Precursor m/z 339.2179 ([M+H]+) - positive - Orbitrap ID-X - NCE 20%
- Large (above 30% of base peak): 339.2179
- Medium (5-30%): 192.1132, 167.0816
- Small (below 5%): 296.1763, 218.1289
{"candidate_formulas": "C20H26N4O (-0.1 ppm), C10H24F2N10O (+1.1 ppm), C17H35FOS2 (-2.1 ppm), C15H26F4N4 (+3.7 ppm); 12 CHNOPSFCl formulas within 5 ppm", "formula": "C20H26N4O", "fragments": "192.1132 C10H14N3O+", "groups": "amide, aniline nitrogen, benzene ring, piperazine, imidazole", "smiles": "N1(C(=O)c2cn3c(n2)CCCC3)CCN(c2cccc(C)c2C)CC1", "name": "1-(2,3-DIMETHYLPHENYL)-4-{5H,6H,7H,8H-IMIDAZO[1,2-A]PYRIDINE-2-CARBONYL}PIPERAZINE"}
